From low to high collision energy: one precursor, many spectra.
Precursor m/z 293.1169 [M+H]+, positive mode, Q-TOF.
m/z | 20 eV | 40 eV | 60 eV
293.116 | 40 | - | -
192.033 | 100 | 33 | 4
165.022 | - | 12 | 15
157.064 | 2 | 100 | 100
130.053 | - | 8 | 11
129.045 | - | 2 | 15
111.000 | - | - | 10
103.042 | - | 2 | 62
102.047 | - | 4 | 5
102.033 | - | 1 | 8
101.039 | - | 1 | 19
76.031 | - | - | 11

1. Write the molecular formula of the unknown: C14H17ClN4O
2. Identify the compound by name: 2-(1-{[4-chloro-2-(1H-1,2,4-triazol-1-yl)phenyl]methyl}azetidin-3-yl)ethan-1-ol
3. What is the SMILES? OCCC1CN(Cc2ccc(Cl)cc2-n2cncn2)C1
